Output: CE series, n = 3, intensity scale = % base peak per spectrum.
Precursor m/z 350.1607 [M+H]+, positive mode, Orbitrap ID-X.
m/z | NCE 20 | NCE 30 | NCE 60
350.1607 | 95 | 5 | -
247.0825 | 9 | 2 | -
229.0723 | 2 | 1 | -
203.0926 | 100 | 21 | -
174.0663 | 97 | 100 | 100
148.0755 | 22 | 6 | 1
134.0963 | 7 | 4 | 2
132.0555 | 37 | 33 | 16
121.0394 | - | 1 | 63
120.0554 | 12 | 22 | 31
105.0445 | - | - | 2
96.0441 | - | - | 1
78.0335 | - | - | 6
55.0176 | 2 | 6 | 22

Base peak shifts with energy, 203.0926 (C10H11N4O+) first, then 174.0663 (C9H8N3O+) at the top of the ramp.
- Formula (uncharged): C19H19N5O2
- SMILES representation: Cc1ccc(NC(=O)N2CC(c3nc(-c4cccnc4)no3)C2)cc1C
